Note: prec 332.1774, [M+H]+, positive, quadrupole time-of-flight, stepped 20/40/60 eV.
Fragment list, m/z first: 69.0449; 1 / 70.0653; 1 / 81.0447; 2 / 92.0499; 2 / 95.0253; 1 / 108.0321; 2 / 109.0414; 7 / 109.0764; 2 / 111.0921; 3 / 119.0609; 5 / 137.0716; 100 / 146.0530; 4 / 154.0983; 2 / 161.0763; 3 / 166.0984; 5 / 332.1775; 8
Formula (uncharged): C18H22FN3O2. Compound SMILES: C(=O)(NCC1CCOC1c1ccc(F)cc1)c1cn[nH]c1CCC.
